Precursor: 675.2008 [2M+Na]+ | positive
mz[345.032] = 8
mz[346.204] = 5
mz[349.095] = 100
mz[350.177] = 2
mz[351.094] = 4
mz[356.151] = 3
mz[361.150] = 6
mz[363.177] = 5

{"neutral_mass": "326.1067", "formula": "C18H15FN2O3", "instrument": "Bruker timsTOF Pro 2", "collision_energy": "20 eV", "ccs": "258.7"}
